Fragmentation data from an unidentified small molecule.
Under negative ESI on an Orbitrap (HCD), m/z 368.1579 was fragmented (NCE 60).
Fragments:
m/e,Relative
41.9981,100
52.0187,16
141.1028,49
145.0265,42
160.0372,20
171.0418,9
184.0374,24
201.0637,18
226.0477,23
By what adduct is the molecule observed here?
[M-H]-
Neutral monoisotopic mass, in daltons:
369.1664
Composition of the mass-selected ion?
C18H21F3N3O2-
Which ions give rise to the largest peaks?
184.0374 C9H5F3N-; 160.0372 C7H5F3N-; 145.0265 C7H4F3-; 141.1028 C7H13N2O-; 41.9981 CNO-
The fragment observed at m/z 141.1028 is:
C7H13N2O-
What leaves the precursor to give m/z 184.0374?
C9H16N2O2
Which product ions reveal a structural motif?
41.9981 = cyanate
Which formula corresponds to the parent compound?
C18H22F3N3O2
Calc. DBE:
8
Which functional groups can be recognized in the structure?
amide, lactam, secondary amine, benzene ring, pyrrolidine, trifluoromethyl
Molecular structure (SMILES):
O=C(CCC1CCNC1)NC1CC(=O)N(c2cccc(C(F)(F)F)c2)C1
Compound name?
N-{5-oxo-1-[3-(trifluoromethyl)phenyl]pyrrolidin-3-yl}-3-(pyrrolidin-3-yl)propanamide
